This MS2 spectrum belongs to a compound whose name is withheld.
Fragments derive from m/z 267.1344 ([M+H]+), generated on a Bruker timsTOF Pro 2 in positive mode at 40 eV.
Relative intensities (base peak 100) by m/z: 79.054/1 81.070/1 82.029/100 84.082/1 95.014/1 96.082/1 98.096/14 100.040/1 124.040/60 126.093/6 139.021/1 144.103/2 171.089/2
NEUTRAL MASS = 266.1267
PRECURSOR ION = C13H19N2O4+
FORMULA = C13H18N2O4
GROUPS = carboxylic acid, amide, piperidine
SMILES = Cc1noc(C)c1C(=O)N1CC(C(=O)O)CCC1C
